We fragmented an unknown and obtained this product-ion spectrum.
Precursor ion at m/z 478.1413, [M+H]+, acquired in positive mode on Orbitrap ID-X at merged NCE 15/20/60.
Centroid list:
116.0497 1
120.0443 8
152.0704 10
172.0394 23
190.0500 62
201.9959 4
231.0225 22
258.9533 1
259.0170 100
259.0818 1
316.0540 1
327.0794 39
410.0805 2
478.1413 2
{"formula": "C25H23N3O5S", "groups": "ester; amide; methoxy; thioether; benzene ring; furan; pyrimidine", "smiles": "C1(n2c(SCC(=O)Nc3ccccc3C(=O)OC)nc3c(oc4ccccc43)c2=O)CCCC1"}
